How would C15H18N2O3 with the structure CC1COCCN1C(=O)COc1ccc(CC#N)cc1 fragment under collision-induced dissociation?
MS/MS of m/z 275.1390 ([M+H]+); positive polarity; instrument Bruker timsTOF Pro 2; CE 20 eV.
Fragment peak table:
85.052:4[C4H7NO+] 86.061:4[C4H8NO+] 100.076:12[C5H10NO+] 102.092:14[C5H12NO+] 112.076:2[C6H10NO+] 114.092:40[C6H12NO+] 128.071:9[C6H10NO2+] 142.086:8[C7H12NO2+] 143.095:6[C7H13NO2+] 146.061:33[C9H8NO+] 217.098:20[C12H13N2O2+] 248.128:2[C14H18NO3+] 275.139:100[C15H19N2O3+]
